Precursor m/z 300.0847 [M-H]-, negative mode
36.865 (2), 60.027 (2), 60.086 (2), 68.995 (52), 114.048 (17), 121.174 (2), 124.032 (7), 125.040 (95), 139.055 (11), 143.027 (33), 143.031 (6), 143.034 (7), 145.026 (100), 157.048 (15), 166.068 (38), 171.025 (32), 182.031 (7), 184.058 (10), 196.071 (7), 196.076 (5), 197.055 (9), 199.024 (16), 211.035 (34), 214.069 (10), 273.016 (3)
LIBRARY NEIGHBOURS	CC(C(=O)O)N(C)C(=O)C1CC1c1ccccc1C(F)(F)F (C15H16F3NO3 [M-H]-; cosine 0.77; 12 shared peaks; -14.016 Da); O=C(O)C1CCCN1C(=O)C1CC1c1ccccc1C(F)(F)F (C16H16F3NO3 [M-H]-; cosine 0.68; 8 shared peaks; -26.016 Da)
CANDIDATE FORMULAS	C9H15ClF3N5O (+0.8 ppm), C14H14F3NO3 (-2.0 ppm), C11H16ClN5O3 (-7.3 ppm); 45 CHNOPSFCl formulas within 10 ppm
FORMULA	C14H14F3NO3
FRAGMENTS	196.076 C13H10NO-, 171.025 C11H4FO-, 145.026 C7H4F3-, 143.031 C10H4F-, 125.040 C10H5-, 124.032 C10H4-, 68.995 CF3-
SMILES	CN(CC(=O)O)C(=O)C1CC1c1ccccc1C(F)(F)F
INSTRUMENT	Bruker timsTOF Pro 2
COLLISION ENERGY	60 eV
CCS	164.8
